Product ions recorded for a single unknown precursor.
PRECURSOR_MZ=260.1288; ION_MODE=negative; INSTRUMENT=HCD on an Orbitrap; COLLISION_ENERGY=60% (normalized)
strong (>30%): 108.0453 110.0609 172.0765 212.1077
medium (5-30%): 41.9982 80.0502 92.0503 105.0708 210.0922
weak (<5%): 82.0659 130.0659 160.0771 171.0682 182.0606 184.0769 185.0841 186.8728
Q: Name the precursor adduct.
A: [M-H]-
Q: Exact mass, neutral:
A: 261.1365
Q: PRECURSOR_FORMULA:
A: C15H18NO3-
Q: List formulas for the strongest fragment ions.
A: 212.1077 C14H14NO-, 172.0765 C11H10NO-, 110.0609 C6H8NO-
Q: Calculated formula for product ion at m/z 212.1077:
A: C14H14NO-
Q: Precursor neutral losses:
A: C4H8O2 (C4H8O2) to 172.0765
Q: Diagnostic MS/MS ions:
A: 41.9982 = cyanate
Q: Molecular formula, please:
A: C15H19NO3
Q: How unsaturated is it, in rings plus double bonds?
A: 7
Q: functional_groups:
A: carboxylic acid, amide, benzene ring, piperidine
Q: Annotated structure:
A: Cc1cc(C)cc(C(=O)N2CCCCC2C(=O)O)c1
Q: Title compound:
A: 1-(3,5-DIMETHYLBENZOYL)PIPERIDINE-2-CARBOXYLIC ACID
